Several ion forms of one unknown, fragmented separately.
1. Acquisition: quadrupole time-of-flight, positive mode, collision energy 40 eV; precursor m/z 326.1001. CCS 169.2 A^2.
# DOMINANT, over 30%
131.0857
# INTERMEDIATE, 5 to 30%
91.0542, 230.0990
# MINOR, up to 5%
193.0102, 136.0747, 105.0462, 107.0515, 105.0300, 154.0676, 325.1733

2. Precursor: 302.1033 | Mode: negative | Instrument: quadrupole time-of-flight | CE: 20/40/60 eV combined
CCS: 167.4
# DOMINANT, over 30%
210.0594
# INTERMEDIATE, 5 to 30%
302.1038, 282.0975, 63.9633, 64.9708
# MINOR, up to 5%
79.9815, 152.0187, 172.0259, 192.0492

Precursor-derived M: 303.1109 from 326.1001 as [M+Na]+, 303.1106 from 302.1033 as [M-H]-.
What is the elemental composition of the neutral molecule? C14H19F2NO2S. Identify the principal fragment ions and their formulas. from the [M-H]- precursor, 282.0975 C14H17FNO2S-; 210.0594 C10H12NO2S-; 79.9815 H2NO2S-; 64.9708 HO2S-; 63.9633 O2S-. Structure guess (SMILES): C(CS(=O)(=O)NC1CCCc2ccccc21)C(C)(F)F. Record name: 3,3-difluoro-N-(1,2,3,4-tetrahydronaphthalen-1-yl)butane-1-sulfonamide.
